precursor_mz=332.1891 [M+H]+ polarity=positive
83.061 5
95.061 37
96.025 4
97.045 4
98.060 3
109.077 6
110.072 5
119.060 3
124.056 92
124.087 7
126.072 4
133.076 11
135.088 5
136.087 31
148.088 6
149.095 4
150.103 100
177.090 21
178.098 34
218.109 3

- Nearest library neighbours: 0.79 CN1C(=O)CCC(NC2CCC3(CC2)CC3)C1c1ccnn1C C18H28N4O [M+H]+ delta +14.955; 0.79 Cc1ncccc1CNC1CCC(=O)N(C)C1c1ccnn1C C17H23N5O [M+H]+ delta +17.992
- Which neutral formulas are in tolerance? C17H22FN5O (+3.0 ppm), C13H27F2NO6 (+3.6 ppm), C12H22F5N5 (+6.9 ppm); 23 CHNOPSFCl formulas within 10 ppm
- What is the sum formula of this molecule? C17H22FN5O
- Enter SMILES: C1(NC(C)c2cncc(F)c2)CCC(=O)N(C)C1c1ccnn1C
- Which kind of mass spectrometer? Bruker timsTOF Pro 2
- Collision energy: 40 eV
- CCS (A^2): 175.5
